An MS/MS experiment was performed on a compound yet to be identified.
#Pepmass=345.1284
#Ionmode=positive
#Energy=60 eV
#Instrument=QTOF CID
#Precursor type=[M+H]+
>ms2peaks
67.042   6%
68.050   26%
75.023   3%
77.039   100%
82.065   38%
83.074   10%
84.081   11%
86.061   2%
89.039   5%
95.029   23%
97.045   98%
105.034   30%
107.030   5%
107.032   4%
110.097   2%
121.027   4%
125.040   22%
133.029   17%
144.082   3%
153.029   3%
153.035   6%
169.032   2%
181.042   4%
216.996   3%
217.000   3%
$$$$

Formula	C15H21FN2O4S
Smiles	Cc1cc(C(=O)O)c(F)c(S(=O)(=O)N2CCC(CN(C)C)C2)c1
